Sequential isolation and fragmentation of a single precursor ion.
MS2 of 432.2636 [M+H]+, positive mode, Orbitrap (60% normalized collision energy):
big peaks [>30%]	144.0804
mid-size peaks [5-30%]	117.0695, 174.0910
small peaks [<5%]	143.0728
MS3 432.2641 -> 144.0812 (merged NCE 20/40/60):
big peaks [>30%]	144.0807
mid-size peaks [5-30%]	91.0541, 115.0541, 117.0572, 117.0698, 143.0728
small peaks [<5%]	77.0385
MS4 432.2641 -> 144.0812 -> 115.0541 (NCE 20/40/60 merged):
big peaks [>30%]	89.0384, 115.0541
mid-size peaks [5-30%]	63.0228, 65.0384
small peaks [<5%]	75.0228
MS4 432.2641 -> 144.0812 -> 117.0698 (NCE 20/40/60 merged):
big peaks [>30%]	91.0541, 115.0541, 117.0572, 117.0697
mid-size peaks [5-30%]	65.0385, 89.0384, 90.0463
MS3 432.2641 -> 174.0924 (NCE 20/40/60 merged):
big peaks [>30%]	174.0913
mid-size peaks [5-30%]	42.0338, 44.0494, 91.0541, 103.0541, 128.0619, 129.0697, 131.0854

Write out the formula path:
C27H34N3O2+ -(C17H24N2O2)-> C10H10N+ -(CH3N)-> C9H7+
C27H34N3O2+ -(C17H24N2O2)-> C10H10N+ -(CHN)-> C9H9+
C27H34N3O2+ -(C16H22N2O)-> C11H12NO+
What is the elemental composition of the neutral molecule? C27H33N3O2
Resolved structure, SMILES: CC(C)CCNC(=O)C1(C)CCc2ccccc2C(=O)N1CCc1c[nH]c2ccccc12
